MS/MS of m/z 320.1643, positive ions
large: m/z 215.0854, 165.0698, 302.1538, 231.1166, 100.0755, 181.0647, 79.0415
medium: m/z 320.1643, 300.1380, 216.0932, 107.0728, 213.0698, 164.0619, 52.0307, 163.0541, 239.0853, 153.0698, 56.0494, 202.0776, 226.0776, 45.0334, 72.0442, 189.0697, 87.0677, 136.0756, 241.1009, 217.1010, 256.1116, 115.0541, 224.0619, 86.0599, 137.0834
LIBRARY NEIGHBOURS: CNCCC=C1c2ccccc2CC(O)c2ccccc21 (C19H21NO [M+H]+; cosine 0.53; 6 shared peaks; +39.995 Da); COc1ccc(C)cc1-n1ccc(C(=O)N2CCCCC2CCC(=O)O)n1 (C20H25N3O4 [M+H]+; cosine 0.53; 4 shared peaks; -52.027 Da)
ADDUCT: [M+H]+
NEUTRAL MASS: 319.1572
FORMULA: C21H21NO2
INSTRUMENT: Orbitrap ID-X, MSn scans merged into one pseudo-MS2
COLLISION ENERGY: merged NCE 20/30/40/60
